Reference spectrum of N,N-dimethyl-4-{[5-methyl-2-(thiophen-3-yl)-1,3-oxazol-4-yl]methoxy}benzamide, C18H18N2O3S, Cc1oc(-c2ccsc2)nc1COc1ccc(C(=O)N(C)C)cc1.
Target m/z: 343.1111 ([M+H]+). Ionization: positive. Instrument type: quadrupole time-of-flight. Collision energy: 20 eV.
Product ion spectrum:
strong (>30%): 166.0870 178.0329
medium (5-30%): 180.0299 343.1113
weak (<5%): 121.0284
CCS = 180.7
